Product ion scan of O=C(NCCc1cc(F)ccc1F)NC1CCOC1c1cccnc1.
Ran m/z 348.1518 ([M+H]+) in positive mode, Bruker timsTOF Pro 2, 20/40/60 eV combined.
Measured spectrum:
92.0503 [7] / 94.0658 [6] / 118.0655 [13] / 120.0812 [10] / 130.0655 [13] / 135.0921 [20] / 141.0515 [7] / 147.0921 [15] / 148.0762 [30] / 165.1028 [28] / 191.0820 [30] / 348.1526 [100]
Collision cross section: 174.0
